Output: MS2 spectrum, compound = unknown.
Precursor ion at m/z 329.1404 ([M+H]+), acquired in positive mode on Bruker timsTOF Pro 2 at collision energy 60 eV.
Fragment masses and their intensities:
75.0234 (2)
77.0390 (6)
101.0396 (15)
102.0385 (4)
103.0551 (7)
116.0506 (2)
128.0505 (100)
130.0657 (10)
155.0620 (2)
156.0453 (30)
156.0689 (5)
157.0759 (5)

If [M+H]+ is correct, the neutral compound is 329.1404 - 1.0073 = 328.1331 Da.
Mass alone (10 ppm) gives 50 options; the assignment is C20H16N4O, error +2.2 ppm, RDBE 15.
Sub-formulas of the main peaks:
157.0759 C10H9N2+, loss of C10H8N2O
156.0689 C10H8N2+, loss of C10H9N2O
156.0453 C10H6NO+, loss of C10H11N3
130.0657 C9H8N+, loss of C11H9N3O
128.0505 C9H6N+, loss of C11H11N3O
77.0390 C6H5+, loss of C14H12N4O; phenyl
These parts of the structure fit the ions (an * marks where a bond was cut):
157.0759 *Cc1ccccc1-n1ccnc1
156.0689 *Cc1ccccc1-n1ccnc1
156.0453 *C(=O)c1cccc2cccnc12
130.0657 *c1cccc2cccnc12
All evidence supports C20H16N4O with the connectivity O=C(NCc1ccccc1-n1ccnc1)c1cccc2cccnc12.
